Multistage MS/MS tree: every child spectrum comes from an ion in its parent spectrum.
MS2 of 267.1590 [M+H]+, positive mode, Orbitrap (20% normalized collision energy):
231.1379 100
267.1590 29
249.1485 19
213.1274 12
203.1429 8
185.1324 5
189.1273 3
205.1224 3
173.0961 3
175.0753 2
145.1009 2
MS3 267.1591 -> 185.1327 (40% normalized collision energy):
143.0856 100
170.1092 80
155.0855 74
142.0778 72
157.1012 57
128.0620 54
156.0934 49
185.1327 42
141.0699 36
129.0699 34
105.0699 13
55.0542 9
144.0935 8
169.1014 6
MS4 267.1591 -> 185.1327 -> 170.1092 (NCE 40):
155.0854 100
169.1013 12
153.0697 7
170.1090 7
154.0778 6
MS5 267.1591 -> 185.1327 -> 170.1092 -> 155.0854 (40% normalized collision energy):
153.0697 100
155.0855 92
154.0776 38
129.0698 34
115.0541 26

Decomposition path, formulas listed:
C15H23O4+ -(CH6O4)-> C14H17+ -(CH3)-> C13H14+ -(CH3)-> C12H11+
Best-fit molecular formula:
C15H22O4
What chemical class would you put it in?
Lipids and lipid-like molecules > Prenol lipids > Terpene lactones
Canonical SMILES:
CC1=C2CC3C(CCC3(C)O)C(C)(O)CC2OC1=O
Compound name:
Zedoalactone c
What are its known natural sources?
Curcuma zedoaria, Curcuma phaeocaulis and 1 more
